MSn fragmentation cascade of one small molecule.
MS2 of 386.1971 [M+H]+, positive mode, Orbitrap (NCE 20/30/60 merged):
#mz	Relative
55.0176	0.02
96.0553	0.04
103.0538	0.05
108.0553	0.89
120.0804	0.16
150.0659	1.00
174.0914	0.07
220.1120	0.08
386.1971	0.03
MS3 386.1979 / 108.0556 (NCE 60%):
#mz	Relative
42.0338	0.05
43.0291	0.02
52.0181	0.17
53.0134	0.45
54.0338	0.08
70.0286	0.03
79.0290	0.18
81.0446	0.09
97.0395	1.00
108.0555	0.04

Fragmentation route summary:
C23H24N5O+, minus C18H18N2O gives C5H6N3+
Formula	C23H23N5O
Smiles	O=C(CCNc1ncccn1)NCC(c1ccccc1)c1c[nH]c2ccccc12
